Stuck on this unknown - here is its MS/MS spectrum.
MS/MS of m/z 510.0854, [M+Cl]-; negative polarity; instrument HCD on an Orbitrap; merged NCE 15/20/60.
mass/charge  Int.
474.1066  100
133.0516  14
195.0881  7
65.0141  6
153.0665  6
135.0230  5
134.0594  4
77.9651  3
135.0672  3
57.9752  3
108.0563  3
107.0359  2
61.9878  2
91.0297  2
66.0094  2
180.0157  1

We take [M+Cl]-, so the intact neutral weighs 510.0854 - 34.9694 = 475.1160 Da.
Filtering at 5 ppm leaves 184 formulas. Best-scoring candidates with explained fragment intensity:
C18H23F2N5O4S2 +0.1 ppm, 100%
C20H21N5O7S -0.4 ppm, 100%
C16H17F4N9O2S -0.4 ppm, 99%
Fragments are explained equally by C18H23F2N5O4S2 and C20H21N5O7S; identified formula C18H23F2N5O4S2 (+0.1 ppm, RDBE 9).
Diagnostic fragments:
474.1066 C18H22F2N5O4S2-, loss of hydrogen chloride (ClH)
135.0230 C3H7N2O2S-, loss of C15H16ClF2N3O2S
77.9651 NO2S-, loss of C18H23ClF2N4O2S
57.9752 CNS-, loss of C17H23ClF2N4O4S
Taken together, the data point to CC(Nc1cc(NS(=O)(=O)N2CCC2)nc(SCc2cccc(F)c2F)n1)C(O)CO (C18H23F2N5O4S2).
Class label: Aryl thioethers
